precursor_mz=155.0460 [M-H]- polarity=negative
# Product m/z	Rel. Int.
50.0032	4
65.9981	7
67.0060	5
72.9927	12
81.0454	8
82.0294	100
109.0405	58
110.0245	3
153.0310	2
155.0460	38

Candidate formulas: C4H10F2N2S (0.0 ppm), C6H8N2O3 (-1.4 ppm)
Suggest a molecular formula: C6H8N2O3
Give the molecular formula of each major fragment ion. 109.0405 C5H5N2O-, 82.0294 C4H4NO-, 81.0454 C4H5N2-, 72.9927 C2HO3-, 50.0032 C3N-
SMILES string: OC(C(=O)O)c1cnn(C)c1
Instrument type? Orbitrap ID-X
Collision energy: NCE 30
